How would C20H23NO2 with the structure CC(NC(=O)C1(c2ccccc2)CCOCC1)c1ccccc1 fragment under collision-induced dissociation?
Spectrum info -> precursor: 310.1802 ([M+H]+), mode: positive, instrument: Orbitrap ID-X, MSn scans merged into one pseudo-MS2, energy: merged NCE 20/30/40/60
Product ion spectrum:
{"mz": [51.023, 65.038, 77.038, 79.054, 91.054, 95.049, 103.054, 105.070, 115.054, 117.070, 128.062, 131.085, 143.085, 161.096, 206.118, 310.179], "intensity": [32, 11, 32, 22, 52, 21, 16, 100, 6, 15, 17, 26, 13, 57, 19, 7], "annotation": ["C4H3+", "C5H5+", "C6H5+", "C6H7+", "C7H7+", "C6H7O+", "C8H7+", "C8H9+", "C9H7+", "C9H9+", "C10H8+", "C10H11+", "C11H11+", "C11H13O+", "C12H16NO2+", "C20H24NO2+"]}
